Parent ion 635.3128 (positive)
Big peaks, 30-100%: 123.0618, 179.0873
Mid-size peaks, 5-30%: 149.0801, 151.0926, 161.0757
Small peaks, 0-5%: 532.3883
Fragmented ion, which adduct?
[2M+H]+
Assigned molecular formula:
C17H20FN3O2
Structure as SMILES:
O=C(NCCc1cn[nH]c1)C1(c2cccc(F)c2)CCOCC1
Which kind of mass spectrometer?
Bruker timsTOF Pro 2
Collision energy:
60 eV
CCS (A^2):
240.4
